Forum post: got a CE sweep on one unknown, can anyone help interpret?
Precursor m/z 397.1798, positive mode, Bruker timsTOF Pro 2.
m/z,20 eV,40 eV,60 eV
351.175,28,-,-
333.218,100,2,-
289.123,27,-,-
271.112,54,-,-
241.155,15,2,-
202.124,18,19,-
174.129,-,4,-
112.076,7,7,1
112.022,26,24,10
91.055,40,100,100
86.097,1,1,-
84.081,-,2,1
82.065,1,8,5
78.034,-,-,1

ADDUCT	[M+H]+
FRAGMENTS	351.175 C18H27N2O3S+, 289.123 C12H21N2O4S+, 271.112 C12H19N2O3S+, 241.155 C12H21N2O3+, 112.022 C5H6NS+, 91.055 C7H7+
FORMULA	C19H28N2O5S
SMILES	CCC(C)C(NC(=O)C1CCN(S(=O)(=O)Cc2ccccc2)CC1)C(=O)O
